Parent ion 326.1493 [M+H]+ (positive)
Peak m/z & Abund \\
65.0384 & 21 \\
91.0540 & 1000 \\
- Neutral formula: C18H19N3O3
- Annotate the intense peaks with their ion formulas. 91.0540 C7H7+
- Seeing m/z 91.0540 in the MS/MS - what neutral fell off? C11H13N3O3
- Which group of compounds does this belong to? Pyridines and derivatives / Pyridinecarboxylic acids and derivatives
- List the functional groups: amide; benzene ring; pyridine
- Which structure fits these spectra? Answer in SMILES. CNC(=O)c1cc(C(=O)NC2CC2)cn(Cc2ccccc2)c1=O
- Instrument: Orbitrap ID-X
- Which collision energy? 60% (normalized)
